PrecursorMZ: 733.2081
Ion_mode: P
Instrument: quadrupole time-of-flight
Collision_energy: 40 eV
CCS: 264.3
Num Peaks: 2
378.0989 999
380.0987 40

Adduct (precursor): [2M+Na]+. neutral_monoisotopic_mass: 355.1090. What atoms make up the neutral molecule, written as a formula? C16H21NO6S. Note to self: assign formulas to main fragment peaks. 378.0989 C16H21NNaO6S+.
